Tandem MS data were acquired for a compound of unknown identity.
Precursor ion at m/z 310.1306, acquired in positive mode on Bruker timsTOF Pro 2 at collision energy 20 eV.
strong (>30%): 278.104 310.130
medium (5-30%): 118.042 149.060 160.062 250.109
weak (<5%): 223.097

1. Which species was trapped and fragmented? [M+H]+
2. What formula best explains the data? C16H15N5O2
3. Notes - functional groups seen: amide; methoxy; benzene ring; pyrazole; pyrimidine
4. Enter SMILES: c1(-n2cc(NC(=O)c3ccc(COC)cc3)cn2)ncccn1
